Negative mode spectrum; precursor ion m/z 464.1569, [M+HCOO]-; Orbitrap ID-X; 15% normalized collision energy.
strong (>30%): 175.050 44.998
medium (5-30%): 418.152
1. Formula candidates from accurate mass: C22H21N5O4 (-1.6 ppm), C21H29Cl2F2NO (-1.7 ppm), C22H26FNO4S (+4.9 ppm); 73 CHNOPSFCl formulas within 5 ppm
2. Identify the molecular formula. C22H21N5O4
3. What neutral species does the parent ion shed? CH2O2 (formic acid from the adduct) to 418.152
4. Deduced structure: CC(C)c1nc(-c2ccc(C(=O)NCc3noc(COc4ccccc4)n3)cc2)no1
5. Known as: N-{[5-(PHENOXYMETHYL)-1,2,4-OXADIAZOL-3-YL]METHYL}-4-[5-(PROPAN-2-YL)-1,2,4-OXADIAZOL-3-YL]BENZAMIDE
